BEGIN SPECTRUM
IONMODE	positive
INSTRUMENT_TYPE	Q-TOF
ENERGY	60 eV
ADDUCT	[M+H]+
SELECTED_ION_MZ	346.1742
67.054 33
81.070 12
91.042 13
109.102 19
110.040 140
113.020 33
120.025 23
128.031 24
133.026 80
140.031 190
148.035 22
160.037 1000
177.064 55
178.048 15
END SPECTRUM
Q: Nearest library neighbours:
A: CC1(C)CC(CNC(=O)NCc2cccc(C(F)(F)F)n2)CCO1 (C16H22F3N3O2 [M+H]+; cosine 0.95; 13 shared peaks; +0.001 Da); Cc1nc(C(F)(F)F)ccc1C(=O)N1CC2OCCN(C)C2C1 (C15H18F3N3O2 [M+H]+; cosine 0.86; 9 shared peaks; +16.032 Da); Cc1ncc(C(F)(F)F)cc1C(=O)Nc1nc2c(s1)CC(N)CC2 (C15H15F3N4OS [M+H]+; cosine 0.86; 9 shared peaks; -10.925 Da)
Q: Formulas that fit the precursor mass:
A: C16H22F3N3O2 (+1.5 ppm), C21H25ClFN (+2.8 ppm), C15H30Cl2FNO2 (+9.2 ppm), C14H30F2NO2PS (-9.8 ppm); 48 CHNOPSFCl formulas within 10 ppm
Q: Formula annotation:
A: C16H22F3N3O2
Q: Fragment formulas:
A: 177.064 C7H8F3N2+, 160.037 C7H5F3N+, 140.031 C7H4F2N+, 113.020 C6H3F2+, 110.040 C6H5FN+
Q: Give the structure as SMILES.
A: O=C(NCc1cccc(C(F)(F)F)n1)NC(CO)C1CCCCC1
Q: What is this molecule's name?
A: 1-(1-cyclohexyl-2-hydroxyethyl)-3-{[6-(trifluoromethyl)pyridin-2-yl]methyl}urea
